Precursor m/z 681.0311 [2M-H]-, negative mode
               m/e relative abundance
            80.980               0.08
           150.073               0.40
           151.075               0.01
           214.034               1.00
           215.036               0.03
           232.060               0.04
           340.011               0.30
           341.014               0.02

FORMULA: C14H12FNO4S2
FRAGMENTS: 214.034 C9H9FNO2S-, 150.073 C9H9FN-, 80.980 C4HS-
NAME: 5-[(7-fluoro-1,2,3,4-tetrahydroquinolin-1-yl)sulfonyl]thiophene-3-carboxylic acid
SMILES: O=C(O)c1csc(S(=O)(=O)N2CCCc3ccc(F)cc32)c1
INSTRUMENT: Bruker timsTOF Pro 2
COLLISION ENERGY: 40 eV
CCS: 233.8
